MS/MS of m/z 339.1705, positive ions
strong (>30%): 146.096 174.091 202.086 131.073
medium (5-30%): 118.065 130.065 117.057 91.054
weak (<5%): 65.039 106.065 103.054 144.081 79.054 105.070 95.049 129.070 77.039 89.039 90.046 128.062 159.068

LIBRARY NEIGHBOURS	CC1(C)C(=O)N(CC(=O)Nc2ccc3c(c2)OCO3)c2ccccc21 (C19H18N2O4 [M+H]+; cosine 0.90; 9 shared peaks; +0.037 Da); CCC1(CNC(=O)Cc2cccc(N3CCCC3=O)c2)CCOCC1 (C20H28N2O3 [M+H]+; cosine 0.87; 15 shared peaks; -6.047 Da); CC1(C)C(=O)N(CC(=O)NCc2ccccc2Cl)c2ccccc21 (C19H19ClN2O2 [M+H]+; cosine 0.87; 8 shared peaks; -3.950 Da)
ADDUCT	[M+H]+
NEUTRAL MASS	338.1630
CANDIDATE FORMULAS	C12H24ClFN6O2 (-0.3 ppm), C20H22N2O3 (+0.5 ppm), C14H28Cl2N4O (-2.3 ppm), C15H31ClN2S2 (+4.5 ppm), C19H27ClO3 (-4.9 ppm); 23 CHNOPSFCl formulas within 5 ppm
FORMULA	C20H22N2O3
PRECURSOR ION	C20H23N2O3+
FRAGMENTS	202.086 C12H12NO2+; 174.091 C11H12NO+; 146.096 C10H12N+
DIAGNOSTIC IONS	91.054 = benzyl/tropylium
SMILES	c12ccccc1N(CC(=O)NCCOc1ccccc1)C(=O)CCC2
INSTRUMENT	Orbitrap ID-X, MSn scans merged into one pseudo-MS2
COLLISION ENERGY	NCE 15/20/40/60 merged
